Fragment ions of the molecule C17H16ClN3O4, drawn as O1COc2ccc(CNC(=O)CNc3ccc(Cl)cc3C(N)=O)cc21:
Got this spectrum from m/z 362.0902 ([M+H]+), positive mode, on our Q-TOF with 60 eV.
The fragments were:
[77.039,29][C6H5+] [79.054,11][C6H7+] [105.034,14][C7H5O+] [135.045,100][C8H7O2+] [166.006,4][C8H5ClNO+]
CCS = 188.2
